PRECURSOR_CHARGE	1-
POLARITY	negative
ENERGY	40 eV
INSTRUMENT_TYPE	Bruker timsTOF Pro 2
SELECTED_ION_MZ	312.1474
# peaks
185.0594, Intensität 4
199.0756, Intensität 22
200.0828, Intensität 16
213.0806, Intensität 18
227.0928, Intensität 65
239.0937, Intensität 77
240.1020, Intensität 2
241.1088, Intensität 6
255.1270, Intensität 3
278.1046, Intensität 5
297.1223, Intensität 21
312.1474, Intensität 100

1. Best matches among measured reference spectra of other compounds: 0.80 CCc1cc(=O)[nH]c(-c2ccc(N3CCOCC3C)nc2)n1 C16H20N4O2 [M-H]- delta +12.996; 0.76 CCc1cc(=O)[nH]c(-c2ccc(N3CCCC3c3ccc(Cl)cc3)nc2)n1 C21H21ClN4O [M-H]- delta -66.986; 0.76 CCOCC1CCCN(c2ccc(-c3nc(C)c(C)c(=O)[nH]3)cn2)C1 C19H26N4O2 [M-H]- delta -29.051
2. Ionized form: [M-H]-
3. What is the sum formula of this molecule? C16H19N5O2
4. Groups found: lactam; pyridine; piperazine; pyrimidine
5. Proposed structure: CCc1cc(=O)[nH]c(-c2ccc(N3CCN(C)C(=O)C3)nc2)n1
